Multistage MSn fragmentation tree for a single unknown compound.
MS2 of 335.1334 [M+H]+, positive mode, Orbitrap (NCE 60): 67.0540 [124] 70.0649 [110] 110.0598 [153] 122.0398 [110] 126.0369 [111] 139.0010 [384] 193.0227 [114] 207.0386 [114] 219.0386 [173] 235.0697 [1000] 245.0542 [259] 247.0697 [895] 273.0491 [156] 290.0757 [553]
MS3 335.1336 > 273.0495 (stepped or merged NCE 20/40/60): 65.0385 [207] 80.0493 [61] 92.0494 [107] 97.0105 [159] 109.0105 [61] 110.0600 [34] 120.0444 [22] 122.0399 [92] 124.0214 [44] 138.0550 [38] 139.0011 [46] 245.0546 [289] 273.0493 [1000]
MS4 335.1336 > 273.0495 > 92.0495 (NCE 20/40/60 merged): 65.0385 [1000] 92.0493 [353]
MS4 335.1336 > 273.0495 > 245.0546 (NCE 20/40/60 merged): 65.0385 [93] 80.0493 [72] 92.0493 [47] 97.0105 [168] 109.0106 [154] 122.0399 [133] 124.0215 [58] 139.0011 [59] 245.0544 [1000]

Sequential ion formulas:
C16H20FN4OS+ -(C2H10N2)-> C14H10FN2OS+ -(C8H4FNOS)-> C6H6N+
C16H20FN4OS+ -(C2H10N2)-> C14H10FN2OS+ -(CO)-> C13H10FN2S+
FORMULA	C16H19FN4OS
SMILES	CCNC(=O)N1CCCC(c2nnc(-c3ccccc3F)s2)C1
